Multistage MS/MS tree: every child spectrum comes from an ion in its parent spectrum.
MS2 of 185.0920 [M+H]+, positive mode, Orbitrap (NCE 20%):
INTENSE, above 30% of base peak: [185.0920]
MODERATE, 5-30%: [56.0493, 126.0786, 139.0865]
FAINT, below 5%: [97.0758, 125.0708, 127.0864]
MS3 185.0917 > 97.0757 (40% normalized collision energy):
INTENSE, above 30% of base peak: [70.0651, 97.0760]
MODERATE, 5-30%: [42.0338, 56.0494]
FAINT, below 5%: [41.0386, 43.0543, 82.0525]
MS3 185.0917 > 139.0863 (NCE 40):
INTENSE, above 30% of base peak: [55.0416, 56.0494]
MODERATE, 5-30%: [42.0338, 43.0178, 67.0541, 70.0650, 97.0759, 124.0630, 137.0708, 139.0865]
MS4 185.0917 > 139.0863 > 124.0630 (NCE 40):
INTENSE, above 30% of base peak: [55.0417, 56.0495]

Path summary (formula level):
C8H13N2O3+ -(C3H4O3)-> C5H9N2+
C8H13N2O3+ -(CH2O2)-> C7H11N2O+ -(CH3)-> C6H8N2O+
- Which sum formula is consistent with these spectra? C8H12N2O3
- Annotation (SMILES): Cc1nn(C)c(C)c1OCC(=O)O
